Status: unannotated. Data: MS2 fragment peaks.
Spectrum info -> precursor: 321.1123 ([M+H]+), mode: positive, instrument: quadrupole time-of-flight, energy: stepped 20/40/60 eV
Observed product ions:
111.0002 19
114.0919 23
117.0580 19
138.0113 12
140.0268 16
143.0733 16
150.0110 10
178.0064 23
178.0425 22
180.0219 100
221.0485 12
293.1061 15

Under [M+H]+, neutral M equals 321.1123 - 1.0073 = 320.1050 Da.
Taking C15H17ClN4O2 from the 67 candidates at 10 ppm (+3.2 ppm error, RDBE 9).
Taking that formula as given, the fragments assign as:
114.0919 C6H12NO+, loss of C9H6ClN3O
111.0002 C6H4Cl+, loss of C9H14N4O2
Structural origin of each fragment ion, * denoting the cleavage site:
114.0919 *N1CCOCCC1C
111.0002 *c1cccc(Cl)c1
The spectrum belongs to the C15H17ClN4O2 compound c1(Cl)cccc(-n2cc(C(=O)N3CCOCCC3C)nn2)c1.
